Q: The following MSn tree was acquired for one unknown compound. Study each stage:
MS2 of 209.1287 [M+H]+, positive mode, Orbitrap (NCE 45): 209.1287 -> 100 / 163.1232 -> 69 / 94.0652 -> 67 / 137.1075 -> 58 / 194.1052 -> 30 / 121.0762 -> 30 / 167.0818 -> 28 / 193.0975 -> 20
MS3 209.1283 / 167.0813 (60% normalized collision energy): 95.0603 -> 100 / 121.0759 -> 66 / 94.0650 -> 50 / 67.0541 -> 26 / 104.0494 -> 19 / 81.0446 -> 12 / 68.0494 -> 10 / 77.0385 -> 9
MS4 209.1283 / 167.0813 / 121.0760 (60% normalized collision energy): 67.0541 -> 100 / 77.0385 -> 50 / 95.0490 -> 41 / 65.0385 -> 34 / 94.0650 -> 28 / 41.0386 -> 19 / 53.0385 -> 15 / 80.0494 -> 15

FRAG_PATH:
C11H17N2O2+, minus C3H6 gives C8H11N2O2+, minus CH2O2 gives C7H9N2+
1. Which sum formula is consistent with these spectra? C11H16N2O2
2. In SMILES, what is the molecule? CC(C)c1nc2c([nH]1)CC(C(=O)O)CC2
